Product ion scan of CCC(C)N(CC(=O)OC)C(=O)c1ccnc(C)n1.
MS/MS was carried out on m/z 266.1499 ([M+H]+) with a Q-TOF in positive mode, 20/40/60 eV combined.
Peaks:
-----
[93.0449, 73] C5H5N2+
[95.0605, 77] C5H7N2+
[144.1027, 22] C7H14NO2+
[150.0667, 100] C7H8N3O+
[178.0618, 14] C8H8N3O2+
[210.0879, 39] C9H12N3O3+
[266.1507, 57] C13H20N3O3+
-----
Ion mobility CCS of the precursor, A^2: 163.2
